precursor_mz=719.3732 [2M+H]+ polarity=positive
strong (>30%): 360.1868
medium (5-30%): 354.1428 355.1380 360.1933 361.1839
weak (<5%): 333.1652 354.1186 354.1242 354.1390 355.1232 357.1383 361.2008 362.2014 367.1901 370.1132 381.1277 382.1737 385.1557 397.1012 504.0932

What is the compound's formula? C17H24F3N3O2. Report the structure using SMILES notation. CN(CC1CCc2nc(C(F)(F)F)cn2C1)C(=O)CC1CCCCO1. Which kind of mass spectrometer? Bruker timsTOF Pro 2. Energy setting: 20 eV. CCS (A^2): 251.4.
